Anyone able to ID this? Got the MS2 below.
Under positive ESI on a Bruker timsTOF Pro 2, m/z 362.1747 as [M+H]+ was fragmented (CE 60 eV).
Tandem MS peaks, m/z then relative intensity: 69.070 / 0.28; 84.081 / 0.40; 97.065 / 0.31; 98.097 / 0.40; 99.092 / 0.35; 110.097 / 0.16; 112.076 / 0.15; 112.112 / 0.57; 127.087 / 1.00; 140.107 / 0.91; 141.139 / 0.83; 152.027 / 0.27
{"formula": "C18H24ClN5O", "smiles": "C(c1nnc(-c2ccc(Cl)cc2)n1C)N1CCNC(=O)C1(C)CCC"}
